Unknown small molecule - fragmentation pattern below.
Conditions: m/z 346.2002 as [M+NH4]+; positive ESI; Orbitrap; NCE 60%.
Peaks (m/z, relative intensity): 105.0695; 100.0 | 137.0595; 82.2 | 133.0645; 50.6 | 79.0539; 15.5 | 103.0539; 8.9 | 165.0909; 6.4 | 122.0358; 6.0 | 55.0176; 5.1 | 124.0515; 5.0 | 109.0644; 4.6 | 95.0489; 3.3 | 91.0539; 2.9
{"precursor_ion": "C20H28NO4+", "fragments": "165.0909 C10H13O2+, 137.0595 C8H9O2+, 133.0645 C9H9O+, 122.0358 C7H6O2+, 105.0695 C8H9+, 103.0539 C8H7+, 79.0539 C6H7+, 55.0176 C3H3O+", "diagnostic_ions": "91.0539 = benzyl/tropylium", "formula": "C20H24O4", "groups": "phenol; methoxy; benzene ring", "smiles": "C=CCc1ccc(OC(C)Cc2ccc(O)c(OC)c2)c(OC)c1"}
